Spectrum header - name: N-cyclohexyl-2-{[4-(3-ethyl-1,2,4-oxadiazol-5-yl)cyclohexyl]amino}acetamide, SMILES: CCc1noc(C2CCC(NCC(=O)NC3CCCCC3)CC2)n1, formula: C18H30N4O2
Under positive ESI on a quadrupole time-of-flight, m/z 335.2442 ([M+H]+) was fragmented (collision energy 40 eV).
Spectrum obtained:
69.008 (25) "C2HN2O+"; 71.060 (27) "C3H7N2+"; 75.055 (62) "C2H7N2O+"; 79.054 (66) "C6H7+"; 81.070 (512) "C6H9+"; 83.086 (75) "C6H11+"; 97.040 (68) "C4H5N2O+"; 100.112 (242) "C6H14N+"; 109.065 (32) "C7H9O+"; 110.097 (24) "C7H12N+"; 125.072 (60) "C6H9N2O+"; 138.092 (188) "C8H12NO+"; 151.088 (31) "C8H11N2O+"; 157.134 (98) "C8H17N2O+"; 165.103 (20) "C9H13N2O+"; 166.087 (34); 179.119 (999) "C10H15N2O+"; 208.145 (314) "C11H18N3O+"
CCS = 190.3
